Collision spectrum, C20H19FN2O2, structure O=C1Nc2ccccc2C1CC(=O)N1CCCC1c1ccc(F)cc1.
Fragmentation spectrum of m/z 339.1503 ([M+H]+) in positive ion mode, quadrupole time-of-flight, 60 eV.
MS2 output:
149.077:10[C10H10F+] 146.061:36 134.053:5[C9H7F+] 132.045:7 129.071:3 128.050:100 118.066:7 109.046:35[C7H6F+] 101.040:6 91.056:5
